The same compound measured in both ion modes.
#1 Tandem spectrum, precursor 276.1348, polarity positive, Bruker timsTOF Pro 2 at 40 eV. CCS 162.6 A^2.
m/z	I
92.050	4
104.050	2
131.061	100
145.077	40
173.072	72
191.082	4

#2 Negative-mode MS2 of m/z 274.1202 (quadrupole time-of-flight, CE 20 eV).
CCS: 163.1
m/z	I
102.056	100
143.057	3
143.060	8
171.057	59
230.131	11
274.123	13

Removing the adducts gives 275.1275 from 276.1348 as [M+H]+, 275.1275 from 274.1202 as [M-H]-.
{"formula": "C14H17N3O3", "fragments": "from the [M+H]+ precursor, 173.072 C10H9N2O+, 145.077 C9H9N2+, 131.061 C8H7N2+, 92.050 C6H6N+", "smiles": "CC(C(=O)O)N(C)C(=O)CCc1nc2ccccc2[nH]1", "name": "2-[3-(1H-1,3-benzodiazol-2-yl)-N-methylpropanamido]propanoic acid"}
